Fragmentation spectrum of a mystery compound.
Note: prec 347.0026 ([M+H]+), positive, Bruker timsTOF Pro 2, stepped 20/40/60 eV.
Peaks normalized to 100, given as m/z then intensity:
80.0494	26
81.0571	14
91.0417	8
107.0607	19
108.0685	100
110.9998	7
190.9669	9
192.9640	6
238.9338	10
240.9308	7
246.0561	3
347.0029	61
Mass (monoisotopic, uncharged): 345.9946. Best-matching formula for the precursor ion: C13H13Cl2N2O3S+. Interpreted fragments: 108.0685 C6H8N2+; 107.0607 C6H7N2+; 80.0494 C5H6N+. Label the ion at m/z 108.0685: C6H8N2+. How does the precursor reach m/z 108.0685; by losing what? C7H5Cl2O3S. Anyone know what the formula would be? C13H12Cl2N2O3S. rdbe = 8. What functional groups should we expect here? methoxy, aniline nitrogen, sulfonamide, benzene ring, pyridine, aryl chloride. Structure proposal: COc1c(S(=O)(=O)Nc2ncccc2C)ccc(Cl)c1Cl. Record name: 3,4-dichloro-2-methoxy-N-(3-methylpyridin-2-yl)benzene-1-sulfonamide.
